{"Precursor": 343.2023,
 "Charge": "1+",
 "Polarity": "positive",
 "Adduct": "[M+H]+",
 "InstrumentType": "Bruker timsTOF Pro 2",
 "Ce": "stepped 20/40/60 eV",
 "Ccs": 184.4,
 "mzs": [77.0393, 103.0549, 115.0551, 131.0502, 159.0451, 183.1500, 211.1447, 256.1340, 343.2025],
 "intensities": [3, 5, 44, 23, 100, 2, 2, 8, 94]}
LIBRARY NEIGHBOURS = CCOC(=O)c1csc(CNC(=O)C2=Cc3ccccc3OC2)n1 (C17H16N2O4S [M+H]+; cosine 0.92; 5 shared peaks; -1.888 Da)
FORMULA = C20H26N2O3
GROUPS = amide; tertiary amine; benzene ring; morpholine; pyrrolidine
NAME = 4-[1-(2H-chromene-3-carbonyl)-4-ethylpyrrolidin-3-yl]morpholine
SMILES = CCC1CN(C(=O)C2=Cc3ccccc3OC2)CC1N1CCOCC1
